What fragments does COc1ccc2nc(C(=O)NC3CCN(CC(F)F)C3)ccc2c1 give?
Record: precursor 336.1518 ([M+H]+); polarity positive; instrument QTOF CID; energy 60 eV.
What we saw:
158.0603/100; 143.0367/14; 92.0308/9; 115.0416/8; 134.0778/7; 103.0545/7; 65.0198/4; 77.0386/3; 128.0495/3; 130.0649/3; 132.0622/3; 89.0388/2; 94.0465/2
Ion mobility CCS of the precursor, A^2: 180.2
